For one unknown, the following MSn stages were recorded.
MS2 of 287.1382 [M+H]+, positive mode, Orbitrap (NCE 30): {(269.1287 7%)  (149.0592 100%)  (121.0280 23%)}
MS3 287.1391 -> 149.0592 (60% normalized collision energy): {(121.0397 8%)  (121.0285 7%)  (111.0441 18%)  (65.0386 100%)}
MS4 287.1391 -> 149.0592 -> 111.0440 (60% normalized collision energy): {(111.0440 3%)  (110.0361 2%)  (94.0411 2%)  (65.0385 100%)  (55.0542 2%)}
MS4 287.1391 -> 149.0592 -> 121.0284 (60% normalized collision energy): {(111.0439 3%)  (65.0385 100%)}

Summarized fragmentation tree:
C16H19N2O3+ -(C7H10N2O)-> C9H9O2+ -(C3H2)-> C6H7O2+
C16H19N2O3+ -(C7H10N2O)-> C9H9O2+ -(C2H4)-> C7H5O2+
{"formula": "C16H18N2O3", "smiles": "C(=O)(Nc1c(C)ccn(C)c1=O)c1ccc(OCC)cc1"}
